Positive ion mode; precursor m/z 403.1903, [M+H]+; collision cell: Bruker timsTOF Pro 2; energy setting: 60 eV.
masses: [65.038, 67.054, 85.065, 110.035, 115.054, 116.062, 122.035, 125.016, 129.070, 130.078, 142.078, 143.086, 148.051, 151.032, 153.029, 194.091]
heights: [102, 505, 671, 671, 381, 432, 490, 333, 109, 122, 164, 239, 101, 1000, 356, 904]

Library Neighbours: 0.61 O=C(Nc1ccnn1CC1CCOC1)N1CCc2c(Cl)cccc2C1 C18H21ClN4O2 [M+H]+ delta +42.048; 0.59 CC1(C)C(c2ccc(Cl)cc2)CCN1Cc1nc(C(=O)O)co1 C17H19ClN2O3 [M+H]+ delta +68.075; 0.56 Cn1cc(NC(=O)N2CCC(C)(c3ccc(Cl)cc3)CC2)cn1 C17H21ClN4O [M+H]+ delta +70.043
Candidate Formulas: C21H27ClN4O2 (+1.9 ppm), C19H23F5N4 (-3.1 ppm), C13H24FN10O2P (+6.2 ppm), C21H32F2OS2 (-8.1 ppm), C11H22F4N10O2 (-8.2 ppm); 113 CHNOPSFCl formulas within 10 ppm
Formula: C21H27ClN4O2
Fragments: 194.091 C9H12N3O2+, 151.032 C9H8Cl+, 85.065 C5H9O+
Smiles: CC1(C)C(c2ccccc2Cl)CCN1C(=O)Nc1cnn(CC2CCCO2)c1
